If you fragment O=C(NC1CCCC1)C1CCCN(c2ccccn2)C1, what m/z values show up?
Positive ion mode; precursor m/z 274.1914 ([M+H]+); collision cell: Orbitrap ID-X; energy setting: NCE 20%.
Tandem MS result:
161.1071 = 25 C10H13N2+; 188.1181 = 41 C11H14N3+; 189.1020 = 418 C11H13N2O+; 274.1911 = 1000 C16H24N3O+
